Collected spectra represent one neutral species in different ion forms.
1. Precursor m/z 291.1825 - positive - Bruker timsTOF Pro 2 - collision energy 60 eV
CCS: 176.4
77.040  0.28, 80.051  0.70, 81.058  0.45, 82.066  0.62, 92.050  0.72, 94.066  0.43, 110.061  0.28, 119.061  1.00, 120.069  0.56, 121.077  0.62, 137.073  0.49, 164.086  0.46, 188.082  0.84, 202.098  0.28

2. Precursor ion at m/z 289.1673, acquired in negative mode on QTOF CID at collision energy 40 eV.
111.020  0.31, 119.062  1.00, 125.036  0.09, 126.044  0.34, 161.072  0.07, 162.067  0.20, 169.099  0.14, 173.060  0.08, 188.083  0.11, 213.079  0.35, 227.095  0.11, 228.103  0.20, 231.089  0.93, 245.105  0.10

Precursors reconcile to 290.1752 from 291.1825 as [M+H]+, 290.1746 from 289.1673 as [M-H]-.
formula	C15H22N4O2
fragments	from the [M+H]+ precursor, 121.077 C7H9N2+, 119.061 C7H7N2+, 92.050 C6H6N+, 82.066 C5H8N+, 80.051 C5H6N+
smiles	CCC(NC(=O)c1cnc(C2CC2)nc1)(C(N)=O)C(C)C
